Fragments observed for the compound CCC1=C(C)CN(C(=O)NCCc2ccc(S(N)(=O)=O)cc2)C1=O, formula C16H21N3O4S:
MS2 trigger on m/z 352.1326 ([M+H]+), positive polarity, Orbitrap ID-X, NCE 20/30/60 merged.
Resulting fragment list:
| m/z | rel. int. | ion |
|---|---|---|
| 55.0541 | 9 | C4H7+ |
| 81.0697 | 12 | C6H9+ |
| 83.0853 | 3 | C6H11+ |
| 97.0521 | 3 | C5H7NO+ |
| 98.0599 | 4 | C5H8NO+ |
| 103.0541 | 9 | C8H7+ |
| 108.0807 | 5 | C7H10N+ |
| 109.0646 | 11 | C7H9O+ |
| 124.0755 | 6 | C7H10NO+ |
| 126.0911 | 100 | C7H12NO+ |
| 131.0601 | 5 | C8H7N2+ |
| 167.0160 | 11 | C8H7O2S+ |
| 170.0812 | 11 |  |
| 181.0970 | 12 | C9H13N2O2+ |
| 335.1058 | 9 | C16H19N2O4S+ |
| 352.1317 | 12 | C16H22N3O4S+ |
